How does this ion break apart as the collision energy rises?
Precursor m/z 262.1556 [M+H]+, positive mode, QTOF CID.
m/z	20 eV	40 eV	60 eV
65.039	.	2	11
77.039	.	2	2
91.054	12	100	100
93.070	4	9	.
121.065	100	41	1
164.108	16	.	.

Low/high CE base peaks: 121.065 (C8H9O+) / 91.054 (C7H7+).
{"formula": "C14H19N3O2", "smiles": "CCc1noc(CN(C)Cc2ccccc2OC)n1"}
